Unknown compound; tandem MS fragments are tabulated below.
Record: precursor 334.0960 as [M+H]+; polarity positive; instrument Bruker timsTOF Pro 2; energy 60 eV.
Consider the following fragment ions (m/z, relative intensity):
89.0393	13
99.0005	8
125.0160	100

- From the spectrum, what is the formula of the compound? C16H16ClN3O3
- Structural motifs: carboxylic acid, amide, benzene ring, imidazole, aryl chloride
- In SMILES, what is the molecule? C1CC(C(=O)O)C1C(=O)Nc1nccn1Cc1ccccc1Cl
- Compound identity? rac-(1R,2R)-2-({1-[(2-chlorophenyl)methyl]-1H-imidazol-2-yl}carbamoyl)cyclobutane-1-carboxylic acid
